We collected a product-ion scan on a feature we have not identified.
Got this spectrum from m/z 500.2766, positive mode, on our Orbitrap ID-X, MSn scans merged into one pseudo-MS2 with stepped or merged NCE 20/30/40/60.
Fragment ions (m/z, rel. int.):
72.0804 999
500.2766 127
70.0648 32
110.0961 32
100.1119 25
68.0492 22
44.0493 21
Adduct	[M+H]+
Formula	C28H33N7O2
Class	Indoles and derivatives / N-alkylindoles
Name	osimertinib
Smiles	c1(Nc2nccc(-c3cn(C)c4ccccc34)n2)cc(NC(=O)C=C)c(N(C)CCN(C)C)cc1OC
